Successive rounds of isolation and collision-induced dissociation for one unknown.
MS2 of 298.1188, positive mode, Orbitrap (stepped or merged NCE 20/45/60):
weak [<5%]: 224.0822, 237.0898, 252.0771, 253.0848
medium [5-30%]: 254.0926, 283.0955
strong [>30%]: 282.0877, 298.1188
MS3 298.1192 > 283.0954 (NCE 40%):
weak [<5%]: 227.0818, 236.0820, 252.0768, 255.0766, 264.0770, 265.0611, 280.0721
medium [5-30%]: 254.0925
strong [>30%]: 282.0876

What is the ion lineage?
C16H16N3O3+ -(CH3)-> C15H13N3O3+
- Which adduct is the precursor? [M+H]+
- What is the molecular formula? C16H15N3O3
- Name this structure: JANEX-1
- Connectivity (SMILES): c1(OC)cc2ncnc(Nc3ccc(O)cc3)c2cc1OC
